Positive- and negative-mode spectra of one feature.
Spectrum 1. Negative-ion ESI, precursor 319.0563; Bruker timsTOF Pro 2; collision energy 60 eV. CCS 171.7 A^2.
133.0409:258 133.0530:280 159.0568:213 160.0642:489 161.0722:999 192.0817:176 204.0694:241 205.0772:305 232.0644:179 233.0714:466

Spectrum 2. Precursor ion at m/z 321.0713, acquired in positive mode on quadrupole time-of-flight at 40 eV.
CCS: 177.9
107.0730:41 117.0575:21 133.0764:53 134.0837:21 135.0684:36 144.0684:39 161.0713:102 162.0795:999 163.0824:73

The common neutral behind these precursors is 320.0636 from 319.0563 as [M-H]-; 320.0640 from 321.0713 as [M+H]+.
Formula: C15H13FN2O3S
Fragments: from the [M+H]+ precursor, 161.0713 C9H9N2O+; 144.0684 C9H8N2+; 135.0684 C8H9NO+; 133.0764 C8H9N2+; 107.0730 C7H9N+
Smiles: O=C1CCc2cc(NS(=O)(=O)c3ccccc3F)ccc2N1
Name: 2-fluoro-N-(2-oxo-1,2,3,4-tetrahydroquinolin-6-yl)benzene-1-sulfonamide
